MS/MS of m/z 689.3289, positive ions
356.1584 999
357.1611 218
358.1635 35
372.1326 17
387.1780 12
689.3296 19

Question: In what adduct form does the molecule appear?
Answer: [2M+Na]+
Question: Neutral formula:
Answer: C17H23N3O4
Question: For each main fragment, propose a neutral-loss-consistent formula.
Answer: 356.1584 C17H23N3NaO4+
Question: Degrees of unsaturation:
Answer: 8
Question: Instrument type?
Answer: Bruker timsTOF Pro 2
Question: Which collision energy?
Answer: stepped 20/40/60 eV
Question: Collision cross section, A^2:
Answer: 257.1
